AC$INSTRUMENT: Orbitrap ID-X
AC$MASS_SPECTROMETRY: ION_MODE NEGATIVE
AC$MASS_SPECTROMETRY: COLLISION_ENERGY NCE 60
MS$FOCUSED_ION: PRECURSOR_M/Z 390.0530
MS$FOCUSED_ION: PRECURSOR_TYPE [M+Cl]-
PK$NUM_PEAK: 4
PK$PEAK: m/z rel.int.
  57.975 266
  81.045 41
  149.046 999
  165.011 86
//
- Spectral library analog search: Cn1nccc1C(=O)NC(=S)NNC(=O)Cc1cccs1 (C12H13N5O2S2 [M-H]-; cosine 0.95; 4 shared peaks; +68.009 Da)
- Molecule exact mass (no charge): 355.0836
- Which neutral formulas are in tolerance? C17H14ClN5O2 (0.0 ppm), C13H23FNO3PS2 (-1.4 ppm), C14H14F5NO4 (-2.0 ppm), C15H18FN3O2S2 (+3.2 ppm), C12H14ClF4N5O (+3.7 ppm); 54 CHNOPSFCl formulas within 5 ppm
- Best-fit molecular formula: C17H14ClN5O2
- Propose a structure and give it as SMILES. O=c1c2cnc3nc(-c4ccc(Cl)cc4)nn3c2ccn1CCCO
